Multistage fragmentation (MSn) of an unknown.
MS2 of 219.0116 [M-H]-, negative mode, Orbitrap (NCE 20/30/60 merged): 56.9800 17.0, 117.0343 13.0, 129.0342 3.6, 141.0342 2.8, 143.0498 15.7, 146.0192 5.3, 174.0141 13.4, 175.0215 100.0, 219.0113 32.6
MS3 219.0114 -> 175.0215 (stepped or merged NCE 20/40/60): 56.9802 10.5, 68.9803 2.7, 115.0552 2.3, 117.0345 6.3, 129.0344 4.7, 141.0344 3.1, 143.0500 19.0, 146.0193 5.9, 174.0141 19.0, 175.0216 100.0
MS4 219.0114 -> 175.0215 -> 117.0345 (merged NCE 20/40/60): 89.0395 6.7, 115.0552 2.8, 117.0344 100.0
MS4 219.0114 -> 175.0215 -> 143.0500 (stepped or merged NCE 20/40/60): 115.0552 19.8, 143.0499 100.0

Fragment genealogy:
C11H7O3S- -(CO2)-> C10H7OS- -(C2H2S)-> C8H5O-
C11H7O3S- -(CO2)-> C10H7OS- -(S)-> C10H7O-
FORMULA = C11H8O3S
SMILES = O=C(O)c1ccc(-c2ccc(O)cc2)s1
